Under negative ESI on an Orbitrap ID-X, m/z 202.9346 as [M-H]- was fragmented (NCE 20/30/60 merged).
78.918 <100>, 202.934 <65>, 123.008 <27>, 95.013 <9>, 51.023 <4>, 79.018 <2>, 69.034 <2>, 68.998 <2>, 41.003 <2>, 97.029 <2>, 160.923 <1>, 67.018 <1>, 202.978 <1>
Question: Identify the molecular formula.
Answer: C6H5BrO3
Question: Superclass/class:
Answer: Phenols
Question: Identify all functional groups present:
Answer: phenol; benzene ring; aryl bromide
Question: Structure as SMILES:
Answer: Oc1cc(O)c(Br)c(O)c1
Question: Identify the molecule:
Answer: 2-bromobenzene-1,3,5-triol
